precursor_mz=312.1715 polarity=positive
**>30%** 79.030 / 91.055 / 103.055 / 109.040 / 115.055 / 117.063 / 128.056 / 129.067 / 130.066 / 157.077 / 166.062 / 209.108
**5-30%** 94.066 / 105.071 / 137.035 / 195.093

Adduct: [M+H]+
Formula: C18H21N3O2
Precursor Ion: C18H22N3O2+
Smiles: c1ccc(C2(C)CCN(c3cnc(C(=O)OC)cn3)CC2)cc1
Name: methyl 5-(4-methyl-4-phenylpiperidin-1-yl)pyrazine-2-carboxylate
Instrument: Bruker timsTOF Pro 2
Collision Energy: 60 eV
Ccs: 178.6
